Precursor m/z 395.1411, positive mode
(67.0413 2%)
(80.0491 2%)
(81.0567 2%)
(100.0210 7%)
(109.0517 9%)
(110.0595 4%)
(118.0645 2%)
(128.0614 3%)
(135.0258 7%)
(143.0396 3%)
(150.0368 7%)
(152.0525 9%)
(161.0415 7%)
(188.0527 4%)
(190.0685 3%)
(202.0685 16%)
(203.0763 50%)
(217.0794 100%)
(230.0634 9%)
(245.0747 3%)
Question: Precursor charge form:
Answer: [M+H]+
Question: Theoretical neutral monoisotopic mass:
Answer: 394.1351
Question: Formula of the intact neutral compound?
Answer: C22H22N2O3S
Question: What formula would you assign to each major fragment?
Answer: 230.0634 C13H12NOS+, 217.0794 C12H13N2S+, 203.0763 C12H13NS+, 202.0685 C12H12NS+, 188.0527 C11H10NS+, 100.0210 C4H6NS+
Question: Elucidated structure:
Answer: CC(=O)c1ccc(OCC(=O)NCc2sc(-c3ccccc3C)nc2C)cc1
Question: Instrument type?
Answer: Orbitrap ID-X
Question: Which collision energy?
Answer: NCE 60
